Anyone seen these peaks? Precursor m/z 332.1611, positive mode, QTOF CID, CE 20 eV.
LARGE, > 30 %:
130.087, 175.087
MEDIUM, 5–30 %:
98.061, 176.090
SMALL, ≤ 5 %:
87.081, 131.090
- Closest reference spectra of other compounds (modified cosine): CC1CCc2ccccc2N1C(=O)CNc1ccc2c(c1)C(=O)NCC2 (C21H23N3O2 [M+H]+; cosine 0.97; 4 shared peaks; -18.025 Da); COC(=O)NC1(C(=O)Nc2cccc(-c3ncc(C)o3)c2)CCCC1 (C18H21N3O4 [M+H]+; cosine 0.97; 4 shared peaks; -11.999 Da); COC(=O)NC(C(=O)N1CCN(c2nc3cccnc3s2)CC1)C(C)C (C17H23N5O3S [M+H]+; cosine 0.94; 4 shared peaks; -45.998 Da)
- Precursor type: [M+H]+
- Anyone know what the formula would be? C17H21N3O4
- Putative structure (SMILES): COC(=O)NC(C(=O)Nc1cccc(-c2ncco2)c1C)C(C)C
